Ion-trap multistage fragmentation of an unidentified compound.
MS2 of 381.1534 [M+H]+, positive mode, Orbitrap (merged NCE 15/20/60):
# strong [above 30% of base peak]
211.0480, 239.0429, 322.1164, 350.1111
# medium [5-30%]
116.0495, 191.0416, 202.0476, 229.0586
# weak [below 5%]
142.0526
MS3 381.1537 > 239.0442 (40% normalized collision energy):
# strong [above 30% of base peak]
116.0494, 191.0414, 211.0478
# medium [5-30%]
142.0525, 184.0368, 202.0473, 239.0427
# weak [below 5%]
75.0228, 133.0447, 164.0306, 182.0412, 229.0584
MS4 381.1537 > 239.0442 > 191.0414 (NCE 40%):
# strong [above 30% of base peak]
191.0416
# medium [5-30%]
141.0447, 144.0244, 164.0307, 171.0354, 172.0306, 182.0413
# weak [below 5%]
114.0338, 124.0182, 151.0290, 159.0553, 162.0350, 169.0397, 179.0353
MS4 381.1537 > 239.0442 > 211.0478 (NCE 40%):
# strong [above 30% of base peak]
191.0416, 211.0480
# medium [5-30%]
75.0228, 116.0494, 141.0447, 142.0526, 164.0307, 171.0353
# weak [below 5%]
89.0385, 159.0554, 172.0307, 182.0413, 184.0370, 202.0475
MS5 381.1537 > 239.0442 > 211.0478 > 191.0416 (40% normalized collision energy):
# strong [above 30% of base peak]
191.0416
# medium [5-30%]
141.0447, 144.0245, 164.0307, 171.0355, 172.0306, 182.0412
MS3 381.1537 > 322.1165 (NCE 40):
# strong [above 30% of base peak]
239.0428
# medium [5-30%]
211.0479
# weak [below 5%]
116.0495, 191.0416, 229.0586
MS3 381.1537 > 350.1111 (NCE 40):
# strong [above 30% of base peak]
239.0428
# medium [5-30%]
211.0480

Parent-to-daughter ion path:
C18H20F3N4O2+ -(C7H14N2O)-> C11H6F3N2O+ -(CHFO)-> C10H5F2N2+
C18H20F3N4O2+ -(C7H14N2O)-> C11H6F3N2O+ -(CO)-> C10H6F3N2+ -(FH)-> C10H5F2N2+
C18H20F3N4O2+ -(C2H5NO)-> C16H15F3N3O+
C18H20F3N4O2+ -(CH5N)-> C17H15F3N3O2+
formula	C18H19F3N4O2
smiles	CNC(=O)C1(NC(=O)c2cccc(-n3nccc3C(F)(F)F)c2)CCCC1
